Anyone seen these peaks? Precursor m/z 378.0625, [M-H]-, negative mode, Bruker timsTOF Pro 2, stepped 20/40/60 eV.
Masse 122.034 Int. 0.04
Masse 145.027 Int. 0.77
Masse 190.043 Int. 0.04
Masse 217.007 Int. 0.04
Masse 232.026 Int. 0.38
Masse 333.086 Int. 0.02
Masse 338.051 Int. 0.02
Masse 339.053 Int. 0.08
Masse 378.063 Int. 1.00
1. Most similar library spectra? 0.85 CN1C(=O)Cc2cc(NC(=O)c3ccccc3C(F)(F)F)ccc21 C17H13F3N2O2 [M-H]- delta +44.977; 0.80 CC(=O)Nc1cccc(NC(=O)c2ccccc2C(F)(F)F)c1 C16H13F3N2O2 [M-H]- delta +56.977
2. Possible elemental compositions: C18H13ClF3N3O (-0.4 ppm), C21H12ClF2N3 (+2.6 ppm), C17H18Cl2F3NO (-5.2 ppm); 149 CHNOPSFCl formulas within 10 ppm
3. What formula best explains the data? C18H13ClF3N3O
4. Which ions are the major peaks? 232.026 C11H7ClN3O-; 145.027 C7H4F3-; 122.034 C5H4N3O-
5. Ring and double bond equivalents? 12
6. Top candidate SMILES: Cc1cc(NC(=O)c2ccccc2C(F)(F)F)nn1-c1ccc(Cl)cc1
